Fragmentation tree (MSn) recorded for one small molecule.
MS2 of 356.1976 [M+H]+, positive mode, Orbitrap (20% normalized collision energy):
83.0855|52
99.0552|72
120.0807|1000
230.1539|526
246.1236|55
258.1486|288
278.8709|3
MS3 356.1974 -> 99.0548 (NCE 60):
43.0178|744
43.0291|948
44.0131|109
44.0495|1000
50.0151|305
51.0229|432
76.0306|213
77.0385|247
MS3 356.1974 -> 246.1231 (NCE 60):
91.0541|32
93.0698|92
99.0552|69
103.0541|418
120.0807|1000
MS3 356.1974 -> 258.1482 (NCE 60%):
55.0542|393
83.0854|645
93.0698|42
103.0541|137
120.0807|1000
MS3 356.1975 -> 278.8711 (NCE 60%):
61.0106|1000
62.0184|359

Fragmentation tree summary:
C20H26N3O3+ -(C16H19NO2)-> C4H7N2O+
C20H26N3O3+ -(C7H10O)-> C13H16N3O2+
C20H26N3O3+ -(C4H6N2O)-> C16H20NO2+
FORMULA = C20H25N3O3
SMILES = Cc1cc(NC(=O)C(Cc2ccccc2)NC(=O)C2CCCCC2)no1
